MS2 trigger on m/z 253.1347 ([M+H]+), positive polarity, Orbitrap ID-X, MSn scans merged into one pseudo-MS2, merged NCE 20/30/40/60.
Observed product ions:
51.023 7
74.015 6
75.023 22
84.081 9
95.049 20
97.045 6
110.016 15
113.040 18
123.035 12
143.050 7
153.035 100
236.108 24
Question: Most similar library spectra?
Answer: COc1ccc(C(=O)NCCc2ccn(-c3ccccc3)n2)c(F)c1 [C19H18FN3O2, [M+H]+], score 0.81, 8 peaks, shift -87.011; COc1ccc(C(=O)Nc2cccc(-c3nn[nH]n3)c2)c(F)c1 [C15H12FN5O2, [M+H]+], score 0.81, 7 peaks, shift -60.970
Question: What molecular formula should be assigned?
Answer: C13H17FN2O2
Question: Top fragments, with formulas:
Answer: 236.108 C13H15FNO2+; 153.035 C8H6FO2+; 113.040 C6H6FO+; 95.049 C6H7O+; 75.023 C6H3+
Question: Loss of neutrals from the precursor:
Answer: H3N (ammonia) to 236.108
Question: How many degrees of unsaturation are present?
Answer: 6
Question: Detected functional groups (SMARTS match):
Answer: amide, methoxy, primary amine, benzene ring, aryl fluoride
Question: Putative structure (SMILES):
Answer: COc1ccc(C(=O)NCC2(CN)CC2)cc1F
